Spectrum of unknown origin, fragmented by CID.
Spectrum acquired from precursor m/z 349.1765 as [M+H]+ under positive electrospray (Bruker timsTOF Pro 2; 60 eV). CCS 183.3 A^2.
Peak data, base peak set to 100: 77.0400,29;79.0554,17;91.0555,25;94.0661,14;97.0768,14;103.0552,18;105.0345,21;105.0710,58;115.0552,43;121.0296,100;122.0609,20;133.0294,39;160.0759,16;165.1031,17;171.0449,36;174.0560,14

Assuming [M+H]+, what neutral mass results? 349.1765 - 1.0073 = 348.1692 Da.
The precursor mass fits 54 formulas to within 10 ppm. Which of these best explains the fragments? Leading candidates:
C18H24N2O5 +2.0 ppm, 100%
C16H21FN6O2 -5.1 ppm, 100%
C17H25N4O2P -6.6 ppm, 100%
C18H25ClN4O -7.1 ppm, 100%
Tied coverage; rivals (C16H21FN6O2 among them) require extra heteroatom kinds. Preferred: C18H24N2O5, +2.0 ppm, RDBE 8.
Peak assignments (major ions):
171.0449 C11H7O2+, loss of C7H18N2O3
133.0294 C8H5O2+, loss of C10H20N2O3
121.0296 C7H5O2+, loss of C11H20N2O3
115.0552 C9H7+, loss of C9H18N2O5
105.0710 C8H9+, loss of C10H16N2O5
91.0555 C7H7+, loss of C11H18N2O5
77.0400 C6H5+, loss of C12H20N2O5; phenyl
Matched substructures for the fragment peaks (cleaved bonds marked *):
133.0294 *COc1ccccc1C(*)=O
121.0296 *Oc1ccccc1C(*)=O
77.0400 *c1ccccc1*
Spectrum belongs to 2,2-dimethoxy-1-{4-[2-(prop-2-en-1-yloxy)benzoyl]piperazin-1-yl}ethan-1-one (C18H24N2O5); structure given as C=CCOc1ccccc1C(=O)N1CCN(C(=O)C(OC)OC)CC1.
